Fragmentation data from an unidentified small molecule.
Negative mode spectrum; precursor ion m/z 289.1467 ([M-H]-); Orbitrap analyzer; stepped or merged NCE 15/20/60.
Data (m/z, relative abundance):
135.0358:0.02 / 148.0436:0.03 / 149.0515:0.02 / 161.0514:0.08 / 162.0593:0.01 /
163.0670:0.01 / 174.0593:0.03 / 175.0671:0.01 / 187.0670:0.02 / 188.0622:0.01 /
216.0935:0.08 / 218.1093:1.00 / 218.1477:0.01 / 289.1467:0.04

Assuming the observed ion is [M-H]-, M is 289.1467 + 1.0073 = 290.1540 Da.
Against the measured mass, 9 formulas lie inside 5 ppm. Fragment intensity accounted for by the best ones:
C15H27FS2 +0.5 ppm, 0%
C15H19FN4O -1.1 ppm, 99%
C18H18N4 +2.9 ppm, 81%
C10H19F5N4 +3.4 ppm, 80%
C8H16F2N10 +4.2 ppm, 99%
C15H19FN4O or C8H16F2N10? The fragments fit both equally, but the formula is C15H19FN4O (-1.1 ppm, RDBE 8).
Fragment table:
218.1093 C12H13FN3-, loss of C3H5NO
216.0935 C12H11FN3-, loss of C3H7NO
174.0593 C10H7FN2-, loss of C5H11N2O
161.0514 C9H6FN2-, loss of C6H12N2O
148.0436 C8H5FN2-, loss of C7H13N2O
Substructures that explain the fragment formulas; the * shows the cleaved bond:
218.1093 *N1CCC(c2nc3c(F)cccc3[nH]2)CC1
216.0935 *N1CCC(c2nc3c(F)cccc3[nH]2)CC1
148.0436 *C(*)c1nc2c(F)cccc2[nH]1
We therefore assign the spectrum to c1ccc(F)c2nc(C3CCN(C(=O)NCC)CC3)[nH]c12, a compound of formula C15H19FN4O.
